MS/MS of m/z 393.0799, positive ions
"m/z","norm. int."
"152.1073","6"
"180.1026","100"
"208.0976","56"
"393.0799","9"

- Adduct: [M+H]+
- Predicted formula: C18H21BrN2O3
- Deduce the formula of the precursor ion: C18H22BrN2O3+
- Peak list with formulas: 208.0976 C11H14NO3+, 180.1026 C10H14NO2+, 152.1073 C9H14NO+
- Write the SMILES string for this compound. Cc1ccc(NC(=O)CN2C(=O)CC3(CCCCC3)C2=O)cc1Br
- Instrument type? Bruker timsTOF Pro 2
- Which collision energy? 20 eV
- Collision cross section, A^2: 187.2
